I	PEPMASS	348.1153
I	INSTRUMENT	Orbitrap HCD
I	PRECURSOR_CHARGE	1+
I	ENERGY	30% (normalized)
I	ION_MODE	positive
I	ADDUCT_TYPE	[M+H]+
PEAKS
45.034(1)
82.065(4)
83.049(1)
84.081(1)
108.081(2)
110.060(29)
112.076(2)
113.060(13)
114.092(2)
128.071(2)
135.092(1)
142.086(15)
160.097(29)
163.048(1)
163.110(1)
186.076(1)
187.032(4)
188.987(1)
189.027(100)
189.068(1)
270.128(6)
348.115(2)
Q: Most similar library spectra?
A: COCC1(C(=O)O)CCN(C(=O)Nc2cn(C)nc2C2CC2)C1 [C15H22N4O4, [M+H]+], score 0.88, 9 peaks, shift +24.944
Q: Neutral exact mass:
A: 347.1093
Q: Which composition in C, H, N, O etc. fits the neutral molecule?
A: C14H16F3N3O4
Q: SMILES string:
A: COCC1(C(=O)O)CCN(C(=O)Nc2ccc(C(F)(F)F)nc2)C1
